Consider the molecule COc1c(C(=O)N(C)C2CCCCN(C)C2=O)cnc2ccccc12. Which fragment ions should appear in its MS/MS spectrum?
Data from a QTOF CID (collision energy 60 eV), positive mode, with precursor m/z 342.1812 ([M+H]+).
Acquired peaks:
70.065 [12]; 84.081 [6]; 89.039 [10]; 96.081 [8]; 98.097 [16]; 101.039 [21]; 115.042 [9]; 116.050 [42]; 127.124 [10]; 128.050 [100]
130.066 [22]; 143.038 [24]; 144.045 [30]; 155.119 [14]; 156.045 [12]; 157.053 [14]; 158.061 [35]; 171.032 [17]; 172.040 [80]; 186.056 [41]
